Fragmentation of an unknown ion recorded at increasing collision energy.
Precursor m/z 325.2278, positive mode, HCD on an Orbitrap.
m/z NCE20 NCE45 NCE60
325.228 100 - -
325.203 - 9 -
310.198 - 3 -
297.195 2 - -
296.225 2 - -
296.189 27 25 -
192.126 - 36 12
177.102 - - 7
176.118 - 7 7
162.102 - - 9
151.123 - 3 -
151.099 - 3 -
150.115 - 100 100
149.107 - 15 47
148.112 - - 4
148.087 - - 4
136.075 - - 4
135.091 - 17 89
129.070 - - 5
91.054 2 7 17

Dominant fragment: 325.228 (C21H29N2O+) at low energy, 150.115 (C9H14N2+) at high energy.
1. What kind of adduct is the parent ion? [M+H]+
2. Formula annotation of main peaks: 296.189 C19H24N2O+, 192.126 C11H16N2O+, 150.115 C9H14N2+, 149.107 C9H13N2+, 91.054 C7H7+
3. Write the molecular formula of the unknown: C21H28N2O
4. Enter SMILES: CCN(CC)c1ccc(NC(=O)CCCc2ccccc2)c(C)c1
